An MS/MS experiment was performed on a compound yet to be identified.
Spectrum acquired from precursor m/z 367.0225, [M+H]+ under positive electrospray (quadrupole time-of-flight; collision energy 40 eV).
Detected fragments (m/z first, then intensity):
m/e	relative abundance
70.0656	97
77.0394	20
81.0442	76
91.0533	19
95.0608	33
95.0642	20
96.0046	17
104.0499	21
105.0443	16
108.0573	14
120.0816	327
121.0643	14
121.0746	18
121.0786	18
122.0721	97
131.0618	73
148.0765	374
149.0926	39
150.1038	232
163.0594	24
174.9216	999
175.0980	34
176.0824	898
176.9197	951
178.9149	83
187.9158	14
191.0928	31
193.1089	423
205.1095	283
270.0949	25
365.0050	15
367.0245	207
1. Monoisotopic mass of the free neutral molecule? 366.0150
2. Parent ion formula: C14H16BrN4OS+
3. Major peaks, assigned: 205.1095 C10H13N4O+, 193.1089 C9H13N4O+, 176.0824 C9H10N3O+, 174.9216 C5H4BrS+, 150.1038 C8H12N3+, 122.0721 C6H8N3+, 81.0442 C4H5N2+, 70.0656 C4H8N+
4. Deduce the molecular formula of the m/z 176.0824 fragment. C9H10N3O+
5. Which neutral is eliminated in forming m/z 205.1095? C4H3BrS
6. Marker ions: 70.0656 = pyrrolinium (proline/pyrrolidine immonium)
7. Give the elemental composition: C14H15BrN4OS
8. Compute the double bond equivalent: 9
9. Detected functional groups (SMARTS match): amide; aniline nitrogen; pyrrolidine; thiophene; aryl bromide
10. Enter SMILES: O=C(NCc1cc(Br)cs1)c1ccc(N2CCCC2)nn1
